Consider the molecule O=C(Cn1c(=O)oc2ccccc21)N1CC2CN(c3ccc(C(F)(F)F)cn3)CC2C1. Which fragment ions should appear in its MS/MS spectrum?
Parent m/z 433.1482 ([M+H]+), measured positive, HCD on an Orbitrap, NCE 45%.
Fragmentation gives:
- 58.0649 2 = C3H8N+
- 95.0491 3 = C6H7O+
- 128.0305 6 = C6H4F2N+
- 148.0391 55 = C8H6NO2+
- 155.0855 6
- 189.0631 2 = C8H8F3N2+
- 203.0816 4 = C11H11N2O2+
- 258.1216 14 = C12H15F3N3+
- 393.1346 6 = C21H18FN4O3+
- 413.1421 100 = C21H19F2N4O3+
- 433.1483 3 = C21H20F3N4O3+
